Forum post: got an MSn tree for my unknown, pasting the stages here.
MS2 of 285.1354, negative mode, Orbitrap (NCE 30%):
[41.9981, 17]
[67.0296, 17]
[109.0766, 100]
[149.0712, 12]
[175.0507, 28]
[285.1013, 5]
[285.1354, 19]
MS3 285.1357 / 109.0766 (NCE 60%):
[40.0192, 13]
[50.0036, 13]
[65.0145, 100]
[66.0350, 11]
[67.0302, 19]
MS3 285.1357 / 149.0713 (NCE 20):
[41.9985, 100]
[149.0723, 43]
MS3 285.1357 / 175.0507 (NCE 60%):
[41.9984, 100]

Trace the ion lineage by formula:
C15H17N4O2-, minus C9H8N2O2 gives C6H9N2-
C15H17N4O2-, minus C7H8N2O gives C8H9N2O-
C15H17N4O2-, minus C6H10N2 gives C9H7N2O2-
1. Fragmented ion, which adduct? [M-H]-
2. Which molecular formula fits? C15H18N4O2
3. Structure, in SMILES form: Cc1ccc(C(N)=O)cc1NC(=O)c1cnn(C(C)C)c1
